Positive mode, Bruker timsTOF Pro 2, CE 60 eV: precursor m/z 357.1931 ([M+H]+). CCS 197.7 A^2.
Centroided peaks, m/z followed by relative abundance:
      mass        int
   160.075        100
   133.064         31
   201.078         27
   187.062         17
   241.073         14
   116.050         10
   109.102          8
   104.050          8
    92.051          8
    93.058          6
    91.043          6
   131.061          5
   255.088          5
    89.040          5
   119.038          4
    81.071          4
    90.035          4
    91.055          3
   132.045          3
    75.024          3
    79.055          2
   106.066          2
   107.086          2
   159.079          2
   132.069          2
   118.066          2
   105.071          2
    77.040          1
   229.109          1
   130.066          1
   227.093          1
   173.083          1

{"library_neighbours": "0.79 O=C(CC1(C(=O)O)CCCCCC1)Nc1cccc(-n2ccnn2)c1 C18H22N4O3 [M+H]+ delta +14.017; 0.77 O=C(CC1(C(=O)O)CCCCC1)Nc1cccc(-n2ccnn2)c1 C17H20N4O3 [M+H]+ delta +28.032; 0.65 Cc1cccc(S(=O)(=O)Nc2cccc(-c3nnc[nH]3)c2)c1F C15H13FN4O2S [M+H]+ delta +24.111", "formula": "C19H24N4O3", "fragments": "187.062 C9H7N4O+, 160.075 C10H10NO+, 133.064 C9H9O+", "rdbe": "10", "smiles": "c1cc(NC(=O)C(C)(CC(=O)O)C2CCCCC2)cc(-n2ccnn2)c1"}
